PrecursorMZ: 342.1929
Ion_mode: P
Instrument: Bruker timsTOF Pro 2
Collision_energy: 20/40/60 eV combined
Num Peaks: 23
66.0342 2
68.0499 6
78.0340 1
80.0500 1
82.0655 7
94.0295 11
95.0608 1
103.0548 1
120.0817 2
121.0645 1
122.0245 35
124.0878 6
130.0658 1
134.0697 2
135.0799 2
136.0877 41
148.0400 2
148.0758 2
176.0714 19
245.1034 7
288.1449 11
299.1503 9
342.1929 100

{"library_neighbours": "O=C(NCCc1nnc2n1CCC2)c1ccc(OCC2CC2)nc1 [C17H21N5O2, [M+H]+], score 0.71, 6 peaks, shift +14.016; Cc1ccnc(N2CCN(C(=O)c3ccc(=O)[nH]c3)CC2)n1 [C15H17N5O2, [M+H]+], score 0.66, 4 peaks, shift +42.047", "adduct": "[M+H]+", "formula": "C18H23N5O2", "name": "2-cyclobutoxy-N-[(5-cyclopropyl-4-methyl-4H-1,2,4-triazol-3-yl)methyl]-N-methylpyridine-4-carboxamide", "smiles": "CN(Cc1nnc(C2CC2)n1C)C(=O)c1ccnc(OC2CCC2)c1"}
